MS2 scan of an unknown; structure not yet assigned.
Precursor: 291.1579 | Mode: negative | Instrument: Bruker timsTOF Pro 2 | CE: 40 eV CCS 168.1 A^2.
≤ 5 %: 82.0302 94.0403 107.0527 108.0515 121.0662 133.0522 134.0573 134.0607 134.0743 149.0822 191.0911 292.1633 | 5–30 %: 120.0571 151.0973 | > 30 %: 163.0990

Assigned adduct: [M-H]-. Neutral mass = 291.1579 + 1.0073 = 292.1652 Da.
Taking C13H20N6O2 from the 18 candidates at 10 ppm (+1.4 ppm error, RDBE 7).
Interpretation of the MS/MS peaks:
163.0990 C8H11N4-, loss of C5H8N2O2
151.0973 C7H11N4-, loss of C6H8N2O2
120.0571 C6H6N3-, loss of C7H13N3O2
Here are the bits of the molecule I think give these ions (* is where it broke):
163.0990 *CN1CCC(c2nnc[nH]2)CC1
151.0973 *N1CCC(c2nnc[nH]2)CC1
Pretty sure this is n1nc[nH]c1C1CCN(CC(=O)N2CCNC(=O)C2)CC1 - formula checks out as C13H20N6O2.
